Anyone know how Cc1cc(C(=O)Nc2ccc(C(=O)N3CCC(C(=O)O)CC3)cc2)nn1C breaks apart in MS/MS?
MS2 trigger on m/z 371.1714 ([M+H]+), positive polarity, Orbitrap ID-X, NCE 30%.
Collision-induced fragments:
strong (>30%): 141.066 242.093 [C13H12N3O2+]
medium (5-30%): 120.044 [C7H6NO+] 121.028 [C7H5O2+] 123.055 [C6H7N2O+]
